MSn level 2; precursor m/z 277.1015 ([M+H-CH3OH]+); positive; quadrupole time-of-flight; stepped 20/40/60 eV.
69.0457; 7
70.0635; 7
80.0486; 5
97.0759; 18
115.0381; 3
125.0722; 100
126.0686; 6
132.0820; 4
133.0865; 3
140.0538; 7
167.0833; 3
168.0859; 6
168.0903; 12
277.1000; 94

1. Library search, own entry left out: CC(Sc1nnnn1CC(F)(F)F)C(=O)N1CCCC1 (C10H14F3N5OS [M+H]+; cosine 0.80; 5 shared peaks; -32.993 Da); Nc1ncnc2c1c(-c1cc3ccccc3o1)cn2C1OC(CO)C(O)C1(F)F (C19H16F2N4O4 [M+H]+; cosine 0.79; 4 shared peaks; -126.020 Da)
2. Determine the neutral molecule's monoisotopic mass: 308.1195
3. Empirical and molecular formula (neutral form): C15H20N2O3S
4. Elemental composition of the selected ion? C14H17N2O2S+
5. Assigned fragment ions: 168.0903 C8H12N2O2+, 125.0722 C6H9N2O+, 97.0759 C5H9N2+
6. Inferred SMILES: COCCN1CCN(C(=O)CSc2ccccc2)CC1=O
